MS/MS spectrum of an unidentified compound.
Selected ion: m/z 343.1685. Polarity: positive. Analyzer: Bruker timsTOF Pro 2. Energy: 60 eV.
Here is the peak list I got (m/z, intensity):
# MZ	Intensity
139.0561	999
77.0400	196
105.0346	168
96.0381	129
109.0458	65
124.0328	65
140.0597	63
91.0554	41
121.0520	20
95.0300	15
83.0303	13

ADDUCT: [M+H]+
NEUTRAL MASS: 342.1604
PRECURSOR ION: C17H20FN6O+
FRAGMENTS: 139.0561 C8H8FO+, 105.0346 C7H5O+, 96.0381 C6H5F+
DIAGNOSTIC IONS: 109.0458 = fluorobenzyl
FORMULA: C17H19FN6O
RDBE: 11
GROUPS: methoxy, tertiary amine, aniline nitrogen, benzene ring, piperazine, aryl fluoride
SMILES: COc1ccc(CN2CCN(c3ccc4nncn4n3)CC2)cc1F
NAME: 1-[(3-fluoro-4-methoxyphenyl)methyl]-4-{[1,2,4]triazolo[4,3-b]pyridazin-6-yl}piperazine
